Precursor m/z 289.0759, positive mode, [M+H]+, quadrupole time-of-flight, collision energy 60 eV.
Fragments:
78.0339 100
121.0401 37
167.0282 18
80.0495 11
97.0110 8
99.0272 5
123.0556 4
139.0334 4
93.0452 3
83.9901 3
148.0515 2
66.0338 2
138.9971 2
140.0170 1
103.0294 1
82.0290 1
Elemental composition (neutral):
C13H12N4O2S
Ring/double-bond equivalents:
10
Which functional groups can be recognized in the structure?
amide, pyridine, thiazole
Give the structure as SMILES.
NC(=O)c1ccc(C(=O)Nc2nc3c(s2)CCC3)nc1
